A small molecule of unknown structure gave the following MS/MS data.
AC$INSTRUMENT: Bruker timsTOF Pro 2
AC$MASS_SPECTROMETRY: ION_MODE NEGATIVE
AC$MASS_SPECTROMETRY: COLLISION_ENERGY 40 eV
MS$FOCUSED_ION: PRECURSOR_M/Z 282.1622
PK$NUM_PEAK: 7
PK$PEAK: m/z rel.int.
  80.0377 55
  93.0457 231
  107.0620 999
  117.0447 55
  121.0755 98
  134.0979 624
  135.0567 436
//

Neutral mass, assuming [M-H]-: 282.1622 + 1.0073 = 283.1695 Da.
Accurate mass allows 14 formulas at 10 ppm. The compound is C17H21N3O (+3.6 ppm, 9 rings plus double bonds).
Key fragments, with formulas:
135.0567 C7H7N2O-, loss of C10H13N
134.0979 C9H12N-, loss of C8H8N2O
121.0755 C7H9N2-, loss of C10H11NO
117.0447 C7H5N2-, loss of C10H15NO
107.0620 C6H7N2-, loss of C11H13NO
93.0457 C5H5N2-, loss of C12H15NO
80.0377 C4H4N2-, loss of C13H16NO
Identification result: N-(3-ethyl-4-methylphenyl)-5H,6H,7H,8H-imidazo[1,5-a]pyridine-6-carboxamide (C17H21N3O) with SMILES CCc1cc(NC(=O)C2CCc3cncn3C2)ccc1C.
Note: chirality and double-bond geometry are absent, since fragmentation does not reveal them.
